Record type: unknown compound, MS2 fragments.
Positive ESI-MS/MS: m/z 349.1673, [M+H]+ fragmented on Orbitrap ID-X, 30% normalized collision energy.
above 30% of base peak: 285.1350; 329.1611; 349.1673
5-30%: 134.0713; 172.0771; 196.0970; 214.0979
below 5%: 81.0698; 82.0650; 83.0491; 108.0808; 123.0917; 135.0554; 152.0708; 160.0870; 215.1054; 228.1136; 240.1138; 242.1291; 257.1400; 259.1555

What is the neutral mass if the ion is [M+H]+? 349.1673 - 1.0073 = 348.1600 Da.
The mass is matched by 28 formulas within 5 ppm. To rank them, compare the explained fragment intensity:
C17H21FN4O3 +0.7 ppm, 100%
C10H21FN10OS -1.2 ppm, 100%
C11H22FN8O2P +3.7 ppm, 93%
Tie-break: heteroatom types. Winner C17H21FN4O3 (+0.7 ppm, RDBE 9); runner-up C10H21FN10OS needs more element kinds.
Fragment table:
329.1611 C17H21N4O3+, loss of hydrogen fluoride (FH)
285.1350 C15H17N4O2+, loss of C2H5FO
214.0979 C12H12N3O+, loss of C5H10FNO2
172.0771 C8H11FNO2+, loss of C9H11N3O
134.0713 C7H8N3+, loss of C10H14FNO3
Answer: C17H21FN4O3, Cc1cccc(-c2noc(CC3CCN(C(=O)OCCF)CC3)n2)n1
